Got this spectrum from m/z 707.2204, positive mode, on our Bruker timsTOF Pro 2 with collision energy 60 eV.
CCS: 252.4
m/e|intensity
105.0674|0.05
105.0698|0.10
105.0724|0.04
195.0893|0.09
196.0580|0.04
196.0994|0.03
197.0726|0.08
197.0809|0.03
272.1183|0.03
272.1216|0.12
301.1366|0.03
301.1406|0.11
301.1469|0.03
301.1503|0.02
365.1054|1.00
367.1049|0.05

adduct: [2M+Na]+
formula: C17H18N4O2S
smiles: c1nc(-n2cccn2)ccc1CNS(=O)(=O)Cc1ccccc1C
